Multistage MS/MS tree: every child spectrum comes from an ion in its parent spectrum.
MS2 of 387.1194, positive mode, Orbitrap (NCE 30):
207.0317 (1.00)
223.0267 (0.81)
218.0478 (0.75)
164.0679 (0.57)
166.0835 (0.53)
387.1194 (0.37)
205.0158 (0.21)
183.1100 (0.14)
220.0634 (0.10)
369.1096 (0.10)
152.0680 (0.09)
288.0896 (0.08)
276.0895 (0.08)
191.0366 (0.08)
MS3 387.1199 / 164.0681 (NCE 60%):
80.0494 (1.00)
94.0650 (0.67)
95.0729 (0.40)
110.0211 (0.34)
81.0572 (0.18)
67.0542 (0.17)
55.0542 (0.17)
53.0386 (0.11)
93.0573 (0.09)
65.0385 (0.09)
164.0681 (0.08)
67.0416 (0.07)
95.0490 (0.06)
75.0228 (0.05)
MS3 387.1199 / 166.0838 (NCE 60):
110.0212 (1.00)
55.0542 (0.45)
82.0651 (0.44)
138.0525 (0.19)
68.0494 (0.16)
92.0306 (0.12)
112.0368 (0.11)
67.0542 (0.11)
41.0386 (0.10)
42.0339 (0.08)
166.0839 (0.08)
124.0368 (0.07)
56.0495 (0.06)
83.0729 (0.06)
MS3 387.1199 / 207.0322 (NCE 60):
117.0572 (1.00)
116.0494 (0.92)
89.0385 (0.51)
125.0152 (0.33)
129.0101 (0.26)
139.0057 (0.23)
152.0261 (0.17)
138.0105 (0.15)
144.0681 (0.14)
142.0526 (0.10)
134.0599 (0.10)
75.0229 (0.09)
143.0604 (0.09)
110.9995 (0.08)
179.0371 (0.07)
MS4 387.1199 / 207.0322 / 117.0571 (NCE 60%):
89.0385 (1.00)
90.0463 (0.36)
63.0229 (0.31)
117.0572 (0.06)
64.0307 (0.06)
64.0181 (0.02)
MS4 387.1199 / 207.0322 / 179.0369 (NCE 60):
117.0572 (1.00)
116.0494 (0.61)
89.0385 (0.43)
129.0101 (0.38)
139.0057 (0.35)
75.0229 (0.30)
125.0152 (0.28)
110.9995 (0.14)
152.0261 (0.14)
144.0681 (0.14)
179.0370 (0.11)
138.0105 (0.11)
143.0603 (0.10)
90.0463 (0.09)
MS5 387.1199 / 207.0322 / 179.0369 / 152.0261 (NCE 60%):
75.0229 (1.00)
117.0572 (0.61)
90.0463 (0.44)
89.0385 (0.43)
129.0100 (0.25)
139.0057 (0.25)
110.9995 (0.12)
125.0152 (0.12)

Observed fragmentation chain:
C17H19ClF3N4O+, minus C10H10ClN3O gives C7H9F3N+
C17H19ClF3N4O+, minus C10H8ClN3O gives C7H11F3N+
C17H19ClF3N4O+, minus C7H11F3N2 gives C10H8ClN2O+, minus CO gives C9H8ClN2+, minus CHN gives C8H7ClN+
- Name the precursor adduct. [M+H]+
- Determine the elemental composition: C17H18ClF3N4O
- Annotation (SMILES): O=C(NCC1CCN(CC(F)(F)F)C1)c1cc(-c2ccccc2Cl)n[nH]1
